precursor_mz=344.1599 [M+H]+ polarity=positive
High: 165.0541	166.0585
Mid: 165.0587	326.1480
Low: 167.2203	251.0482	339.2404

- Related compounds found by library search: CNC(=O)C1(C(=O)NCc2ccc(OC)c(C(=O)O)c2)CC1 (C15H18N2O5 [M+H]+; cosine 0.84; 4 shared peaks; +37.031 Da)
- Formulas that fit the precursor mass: C18H21N3O4 (-1.7 ppm), C18H27ClFNS (-3.1 ppm), C15H22FN3O5 (-5.0 ppm), C14H17N9O2 (+6.1 ppm), C12H23F2N3O6 (-8.4 ppm); 52 CHNOPSFCl formulas within 10 ppm
- From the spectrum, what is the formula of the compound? C18H21N3O4
- What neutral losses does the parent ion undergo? H2O (water) to 326.1480
- Connectivity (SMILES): COc1ccc(CNC(=O)c2ccn(C3CCCC3)n2)cc1C(=O)O
- Which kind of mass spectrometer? Bruker timsTOF Pro 2
- Energy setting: 20 eV
- CCS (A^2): 192.4
